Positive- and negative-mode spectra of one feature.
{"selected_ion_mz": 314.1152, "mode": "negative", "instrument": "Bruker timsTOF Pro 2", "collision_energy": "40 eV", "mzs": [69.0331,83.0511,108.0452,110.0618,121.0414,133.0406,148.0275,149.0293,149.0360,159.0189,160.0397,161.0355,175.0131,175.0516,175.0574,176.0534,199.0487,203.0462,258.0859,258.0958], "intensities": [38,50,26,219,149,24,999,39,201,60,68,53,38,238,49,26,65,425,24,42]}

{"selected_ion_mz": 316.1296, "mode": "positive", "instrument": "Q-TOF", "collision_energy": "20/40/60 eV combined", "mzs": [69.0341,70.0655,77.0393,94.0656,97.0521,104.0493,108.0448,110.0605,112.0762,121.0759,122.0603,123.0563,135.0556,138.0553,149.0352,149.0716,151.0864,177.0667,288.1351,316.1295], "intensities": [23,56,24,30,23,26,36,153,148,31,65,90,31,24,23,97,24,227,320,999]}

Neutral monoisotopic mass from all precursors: 315.1225 from 314.1152 as [M-H]-; 315.1223 from 316.1296 as [M+H]+.
Question: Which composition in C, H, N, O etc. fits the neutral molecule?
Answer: C16H17N3O4
Question: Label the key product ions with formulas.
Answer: from the [M-H]- precursor, 203.0462 C10H7N2O3-; 175.0516 C9H7N2O2-; 149.0360 C7H5N2O2-; 148.0275 C7H4N2O2-; 110.0618 C6H8NO-
Question: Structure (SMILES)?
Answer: Cc1noc(C)c1CC(=O)Nc1ccc2c(c1)NC(=O)C(C)O2
